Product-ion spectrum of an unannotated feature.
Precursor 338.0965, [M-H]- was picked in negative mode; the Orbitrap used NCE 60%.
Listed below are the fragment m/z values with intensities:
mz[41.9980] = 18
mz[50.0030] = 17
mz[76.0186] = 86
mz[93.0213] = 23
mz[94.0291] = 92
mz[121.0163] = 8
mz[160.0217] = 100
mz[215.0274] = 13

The [M-H]- assignment implies a neutral mass of 338.0965 + 1.0073 = 339.1038 Da.
How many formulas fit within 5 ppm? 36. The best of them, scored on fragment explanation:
C10H13N9O5 -0.6 ppm, 100%
C18H17N3O2S -1.1 ppm, 100%
C12H16F3N3O5 -1.3 ppm, 100%
Equal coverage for C18H17N3O2S and C10H13N9O5 in the MS/MS; the formula we report is C18H17N3O2S (-1.1 ppm, RDBE 12).
Reading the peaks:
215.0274 C11H7N2OS-, loss of C7H9NO
160.0217 C9H6NS-, loss of C9H10N2O2
121.0163 C6H3NO2-, loss of C12H13N2S
94.0291 C5H4NO-, loss of C13H12N2OS
93.0213 C5H3NO-, loss of C13H13N2OS
76.0186 C5H2N-, loss of C13H14N2O2S
41.9980 CNO-, loss of C17H16N2OS; cyanate
Proposed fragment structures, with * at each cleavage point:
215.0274 *C(=O)NCc1cncc(-c2cccs2)c1
160.0217 *c1cncc(-c2cccs2)c1
121.0163 *Oc1ccc(C(*)=O)cn1
94.0291 *Oc1ccc(*)cn1
We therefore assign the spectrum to CCOc1ccc(C(=O)NCc2cncc(-c3cccs3)c2)cn1, a compound of formula C18H17N3O2S.
